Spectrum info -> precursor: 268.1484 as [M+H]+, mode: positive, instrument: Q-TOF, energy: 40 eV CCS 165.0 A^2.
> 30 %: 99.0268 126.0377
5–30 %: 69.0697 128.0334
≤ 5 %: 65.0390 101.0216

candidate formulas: C10H22FN3O2S (-2.1 ppm), C13H21N3OS (+2.2 ppm), C15H22ClNO (+8.0 ppm); 13 CHNOPSFCl formulas within 10 ppm
formula: C13H21N3OS
groups: urea, thiazole
smiles: CCc1cnc(CNC(=O)N(C)C(C)C2CC2)s1
